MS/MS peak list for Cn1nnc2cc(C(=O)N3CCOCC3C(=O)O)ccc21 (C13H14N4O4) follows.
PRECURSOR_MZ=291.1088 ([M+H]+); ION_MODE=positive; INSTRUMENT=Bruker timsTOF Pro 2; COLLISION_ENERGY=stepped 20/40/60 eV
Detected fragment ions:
**MAJOR** 291.1091 [C13H15N4O4+], 160.0510 [C8H6N3O+], 132.0466
**MODERATE** 247.1193 [C12H15N4O2+], 178.0614, 162.0664 [C8H8N3O+], 133.0639, 104.0499
CCS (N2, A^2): 168.7
